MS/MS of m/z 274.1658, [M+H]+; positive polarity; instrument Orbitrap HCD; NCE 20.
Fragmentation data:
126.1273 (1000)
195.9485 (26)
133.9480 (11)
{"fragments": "126.1273 C8H16N+", "formula": "C14H19N5O", "rdbe": "8", "groups": "tertiary amine; piperidine; pyrimidine", "smiles": "c1(-c2ccncn2)noc(CN2CCC(C)(C)CC2)n1"}
